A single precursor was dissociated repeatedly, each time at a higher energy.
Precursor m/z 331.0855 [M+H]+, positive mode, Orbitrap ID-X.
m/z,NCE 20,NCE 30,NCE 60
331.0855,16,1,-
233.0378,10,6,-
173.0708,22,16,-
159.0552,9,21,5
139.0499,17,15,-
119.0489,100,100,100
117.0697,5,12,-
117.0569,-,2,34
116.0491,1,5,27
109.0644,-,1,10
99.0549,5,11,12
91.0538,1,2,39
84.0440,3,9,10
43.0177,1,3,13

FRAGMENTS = 233.0378 C11H9N2O2S+; 159.0552 C9H7N2O+; 139.0499 C6H7N2O2+; 99.0549 C4H7N2O+; 91.0538 C7H7+; 84.0440 C4H6NO+; 43.0177 C2H3O+
FORMULA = C15H14N4O3S
SMILES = o1nc(NC(=O)CSc2nnc(-c3ccccc3C)o2)cc1C
